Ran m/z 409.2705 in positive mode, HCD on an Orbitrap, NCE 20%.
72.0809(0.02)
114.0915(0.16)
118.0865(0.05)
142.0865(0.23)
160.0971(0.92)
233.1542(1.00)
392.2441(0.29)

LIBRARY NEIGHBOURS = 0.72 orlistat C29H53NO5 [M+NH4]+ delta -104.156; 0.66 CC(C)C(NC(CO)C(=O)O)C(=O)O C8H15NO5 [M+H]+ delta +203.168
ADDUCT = [M+NH4]+
CANDIDATE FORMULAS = C23H37NS2 (-0.2 ppm), C22H33NO5 (+2.0 ppm), C20H30FN5O2 (-4.3 ppm), C16H34N5O4P (+4.7 ppm); 16 CHNOPSFCl formulas within 5 ppm
FORMULA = C22H33NO5
CLASS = Organoheterocyclic compounds > Naphthofurans
NP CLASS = Terpenoids; Sesquiterpenoids
SMILES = CC(=O)NC(C(=O)OC1CCC(C)(C)C2CC=C3C(=O)OCC3C12C)C(C)C
NAME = Berkedrimane A
